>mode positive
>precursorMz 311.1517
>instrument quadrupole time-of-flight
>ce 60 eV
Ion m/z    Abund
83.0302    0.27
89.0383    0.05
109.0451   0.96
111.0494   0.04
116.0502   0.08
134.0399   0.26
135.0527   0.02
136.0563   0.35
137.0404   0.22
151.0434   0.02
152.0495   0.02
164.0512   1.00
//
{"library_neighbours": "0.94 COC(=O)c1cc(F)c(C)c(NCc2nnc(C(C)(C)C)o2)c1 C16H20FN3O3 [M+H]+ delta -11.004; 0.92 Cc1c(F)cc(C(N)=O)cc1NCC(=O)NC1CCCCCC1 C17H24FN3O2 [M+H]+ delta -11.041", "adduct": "[M+H]+", "formula": "C14H19FN4O3", "fragments": "164.0512 C9H7FNO+; 136.0563 C8H7FN+; 109.0451 C7H6F+", "rdbe": "7", "groups": "amide; imide; aniline nitrogen; urea; benzene ring; aryl fluoride", "smiles": "CCCNC(=O)NC(=O)CNc1cc(C(N)=O)cc(F)c1C"}
